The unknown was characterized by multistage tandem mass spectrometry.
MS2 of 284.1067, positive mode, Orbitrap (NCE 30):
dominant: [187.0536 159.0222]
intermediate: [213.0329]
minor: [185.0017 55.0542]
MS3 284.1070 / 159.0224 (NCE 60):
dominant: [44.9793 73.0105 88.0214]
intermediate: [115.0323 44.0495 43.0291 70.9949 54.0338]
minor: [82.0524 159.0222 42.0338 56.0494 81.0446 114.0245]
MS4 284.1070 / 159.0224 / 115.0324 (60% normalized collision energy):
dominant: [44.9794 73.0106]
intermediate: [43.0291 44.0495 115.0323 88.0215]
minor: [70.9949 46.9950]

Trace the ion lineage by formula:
C12H18N3O3S+, minus C7H11NO gives C5H7N2O2S+, minus CO2 gives C4H7N2S+
{"adduct": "[M+H]+", "formula": "C12H17N3O3S", "smiles": "CCOC(=O)c1sc(NC(=O)NCC2CC2)nc1C"}
